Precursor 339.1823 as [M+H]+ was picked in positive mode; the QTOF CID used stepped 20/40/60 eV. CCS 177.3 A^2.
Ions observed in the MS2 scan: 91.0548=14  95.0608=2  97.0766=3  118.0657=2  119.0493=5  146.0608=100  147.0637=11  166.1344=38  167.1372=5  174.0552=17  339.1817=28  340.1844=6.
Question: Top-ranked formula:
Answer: C19H22N4O2
Question: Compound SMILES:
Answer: Cc1cc(C2CCCN(C(=O)CN3Cc4ccccc4C3=O)C2)n[nH]1
